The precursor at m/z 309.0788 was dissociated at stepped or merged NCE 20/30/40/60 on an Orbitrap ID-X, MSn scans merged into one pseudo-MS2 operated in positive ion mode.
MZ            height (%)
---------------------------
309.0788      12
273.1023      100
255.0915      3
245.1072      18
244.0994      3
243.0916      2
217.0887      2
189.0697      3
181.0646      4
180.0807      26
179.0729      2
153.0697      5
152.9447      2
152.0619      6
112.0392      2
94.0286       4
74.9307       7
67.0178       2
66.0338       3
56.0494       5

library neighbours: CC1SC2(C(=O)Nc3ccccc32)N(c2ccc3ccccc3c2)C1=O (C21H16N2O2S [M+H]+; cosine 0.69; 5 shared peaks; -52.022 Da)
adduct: [M+H]+
neutral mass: 308.0716
formula: C18H13ClN2O
smiles: O=C(Nc1cccnc1Cl)c1ccc(-c2ccccc2)cc1
name: N-(2-chloro-3-pyridinyl)[1,1'-biphenyl]-4-carboxamide
